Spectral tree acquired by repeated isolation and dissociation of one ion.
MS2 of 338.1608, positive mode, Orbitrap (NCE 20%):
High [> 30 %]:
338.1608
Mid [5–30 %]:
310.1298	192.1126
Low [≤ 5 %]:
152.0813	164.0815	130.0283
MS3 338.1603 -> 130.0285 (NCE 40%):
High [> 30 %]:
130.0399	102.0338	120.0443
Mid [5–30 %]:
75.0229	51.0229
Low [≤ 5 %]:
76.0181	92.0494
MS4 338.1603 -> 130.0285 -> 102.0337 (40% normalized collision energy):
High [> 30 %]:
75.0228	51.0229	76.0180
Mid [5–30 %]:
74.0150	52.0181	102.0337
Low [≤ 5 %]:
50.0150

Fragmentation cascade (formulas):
C18H20N5O2+ -(C10H16N4O)-> C8H4NO+ -(CO)-> C7H4N+
ADDUCT: [M+H]+
FORMULA: C18H19N5O2
SMILES: CCOc1nccnc1N1CCC(NC(=O)c2ccc(C#N)cc2)C1
NAME: 4-CYANO-N-[1-(3-ETHOXYPYRAZIN-2-YL)PYRROLIDIN-3-YL]BENZAMIDE
